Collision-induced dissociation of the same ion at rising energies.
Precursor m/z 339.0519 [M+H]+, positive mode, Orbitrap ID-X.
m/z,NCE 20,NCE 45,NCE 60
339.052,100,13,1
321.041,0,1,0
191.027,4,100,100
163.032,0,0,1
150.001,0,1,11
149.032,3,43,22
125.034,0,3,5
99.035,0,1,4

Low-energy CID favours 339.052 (C14H10F3N4OS+), whereas high-energy CID favours 191.027 (C9H7N2OS+).
{"fragments": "191.027 C9H7N2OS+, 149.032 C5H4F3N2+", "formula": "C14H9F3N4OS", "smiles": "Cc1nc2cc(NC(=O)c3nccc(C(F)(F)F)n3)ccc2s1"}
